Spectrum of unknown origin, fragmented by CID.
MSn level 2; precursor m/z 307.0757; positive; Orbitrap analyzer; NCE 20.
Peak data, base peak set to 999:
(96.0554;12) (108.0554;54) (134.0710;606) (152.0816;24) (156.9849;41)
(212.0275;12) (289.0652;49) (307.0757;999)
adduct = [M+H]+
formula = C14H12ClFN4O
smiles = O=C(NC1CN(c2cnccn2)C1)c1cc(F)cc(Cl)c1
